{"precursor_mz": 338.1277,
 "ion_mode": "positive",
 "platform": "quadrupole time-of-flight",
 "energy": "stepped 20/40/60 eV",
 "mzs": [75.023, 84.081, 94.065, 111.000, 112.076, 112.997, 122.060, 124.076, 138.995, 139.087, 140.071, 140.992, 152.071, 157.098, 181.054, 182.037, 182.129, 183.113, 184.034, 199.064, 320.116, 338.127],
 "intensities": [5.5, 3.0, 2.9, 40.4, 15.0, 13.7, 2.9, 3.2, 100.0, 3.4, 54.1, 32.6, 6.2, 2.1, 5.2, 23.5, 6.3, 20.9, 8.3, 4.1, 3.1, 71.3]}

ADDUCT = [M+H]+
NEUTRAL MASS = 337.1193
FORMULA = C16H20ClN3O3
FRAGMENTS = 140.071 C7H10NO2+, 138.995 C7H4ClO+, 111.000 C6H4Cl+
SMILES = CN1CCC(C(=O)NCCNC(=O)c2ccccc2Cl)CC1=O
NAME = 2-chloro-N-{2-[(1-methyl-2-oxopiperidin-4-yl)formamido]ethyl}benzamide
